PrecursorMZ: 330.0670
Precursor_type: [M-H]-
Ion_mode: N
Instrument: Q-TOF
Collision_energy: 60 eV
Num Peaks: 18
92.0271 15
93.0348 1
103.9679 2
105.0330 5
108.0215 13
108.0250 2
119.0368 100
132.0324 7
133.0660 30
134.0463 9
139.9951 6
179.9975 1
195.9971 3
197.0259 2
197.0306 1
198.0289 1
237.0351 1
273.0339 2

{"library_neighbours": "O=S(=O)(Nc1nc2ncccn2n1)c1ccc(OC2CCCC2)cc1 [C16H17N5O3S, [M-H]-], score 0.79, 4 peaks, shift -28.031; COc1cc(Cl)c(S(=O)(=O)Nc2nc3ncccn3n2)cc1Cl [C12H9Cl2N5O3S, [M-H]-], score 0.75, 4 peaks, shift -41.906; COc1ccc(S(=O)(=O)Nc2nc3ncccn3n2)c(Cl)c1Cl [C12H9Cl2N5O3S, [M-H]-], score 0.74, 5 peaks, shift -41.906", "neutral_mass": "331.0739", "formula": "C14H13N5O3S", "fragments": "134.0463 C5H4N5-, 133.0660 C9H9O-, 132.0324 C5H2N5-, 119.0368 C5H3N4-, 105.0330 C7H5O-", "smiles": "O=S(=O)(Nc1nc2ncccn2n1)c1ccc(OC2CC2)cc1"}
